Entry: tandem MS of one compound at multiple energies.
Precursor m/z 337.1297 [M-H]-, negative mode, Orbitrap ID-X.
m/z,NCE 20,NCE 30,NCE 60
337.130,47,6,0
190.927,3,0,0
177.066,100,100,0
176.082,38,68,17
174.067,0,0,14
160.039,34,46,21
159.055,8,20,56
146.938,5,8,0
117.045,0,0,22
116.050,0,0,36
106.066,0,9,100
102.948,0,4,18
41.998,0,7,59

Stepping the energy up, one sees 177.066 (C9H9N2O2-) lose its lead to 106.066 (C7H8N-).
formula	C18H18N4O3
smiles	CC(=O)Nc1ccc(C=NNC(=O)CNC(=O)c2ccccc2)cc1
name	N-(2-{2-[4-(acetylamino)benzylidene]hydrazino}-2-oxoethyl)benzamide
